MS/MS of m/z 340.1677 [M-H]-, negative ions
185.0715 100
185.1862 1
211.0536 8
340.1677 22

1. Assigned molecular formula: C19H23N3O3
2. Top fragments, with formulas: 185.0715 C11H9N2O-
3. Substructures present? alcohol, urea, benzene ring, pyridine
4. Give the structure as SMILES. CN(CC1(O)CCCC1)C(=O)Nc1cccc(Oc2ccccc2)n1
5. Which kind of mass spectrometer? Bruker timsTOF Pro 2
6. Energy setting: 20 eV
7. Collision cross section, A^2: 185.0
